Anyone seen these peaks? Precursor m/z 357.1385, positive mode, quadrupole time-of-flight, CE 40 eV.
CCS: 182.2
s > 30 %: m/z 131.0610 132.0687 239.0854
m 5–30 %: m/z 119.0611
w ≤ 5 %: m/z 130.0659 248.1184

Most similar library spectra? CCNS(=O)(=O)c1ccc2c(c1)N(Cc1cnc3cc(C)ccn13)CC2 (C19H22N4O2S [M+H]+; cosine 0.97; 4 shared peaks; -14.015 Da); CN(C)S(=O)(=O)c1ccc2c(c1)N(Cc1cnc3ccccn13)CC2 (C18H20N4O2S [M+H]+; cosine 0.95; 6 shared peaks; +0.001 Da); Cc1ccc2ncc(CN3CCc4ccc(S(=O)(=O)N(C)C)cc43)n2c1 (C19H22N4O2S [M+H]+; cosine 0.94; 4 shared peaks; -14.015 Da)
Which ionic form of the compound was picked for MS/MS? [M+H]+
Monoisotopic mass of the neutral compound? 356.1307
Formula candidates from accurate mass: C18H20N4O2S (+1.5 ppm), C15H19ClF2N6 (-4.4 ppm), C10H25ClN8S2 (-5.6 ppm), C13H26FN2O4PS (-6.4 ppm); 84 CHNOPSFCl formulas within 10 ppm
Assigned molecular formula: C18H20N4O2S
Write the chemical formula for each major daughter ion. 248.1184 C16H14N3+; 239.0854 C11H15N2O2S+; 132.0687 C8H8N2+; 131.0610 C8H7N2+; 119.0611 C7H7N2+
Write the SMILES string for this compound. CCNS(=O)(=O)c1ccc2c(c1)N(Cc1cnc3ccccn13)CC2
